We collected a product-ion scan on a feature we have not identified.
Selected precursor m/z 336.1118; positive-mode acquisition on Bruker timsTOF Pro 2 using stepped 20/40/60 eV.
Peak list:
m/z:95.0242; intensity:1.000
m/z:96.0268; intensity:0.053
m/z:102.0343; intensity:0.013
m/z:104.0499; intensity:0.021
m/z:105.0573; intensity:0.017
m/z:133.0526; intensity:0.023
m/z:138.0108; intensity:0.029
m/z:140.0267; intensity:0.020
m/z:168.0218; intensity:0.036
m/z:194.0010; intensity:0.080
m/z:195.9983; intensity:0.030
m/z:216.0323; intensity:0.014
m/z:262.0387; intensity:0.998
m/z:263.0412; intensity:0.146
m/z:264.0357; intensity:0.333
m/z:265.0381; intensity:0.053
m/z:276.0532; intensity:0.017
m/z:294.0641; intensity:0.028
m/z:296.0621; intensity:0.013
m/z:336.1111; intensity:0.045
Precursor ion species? [M+H]+. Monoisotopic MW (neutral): 335.1037. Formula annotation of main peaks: 262.0387 C12H9ClN3O2+; 194.0010 C9H5ClNO2+; 168.0218 C8H7ClNO+; 95.0242 C4H3N2O+. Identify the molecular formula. C16H18ClN3O3. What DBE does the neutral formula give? 9. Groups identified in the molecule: ester, amide, methoxy, benzene ring, pyrazole, aryl chloride. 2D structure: COC(=O)c1cc(Cl)cc(C)c1NC(=O)c1ccnn1C(C)C.
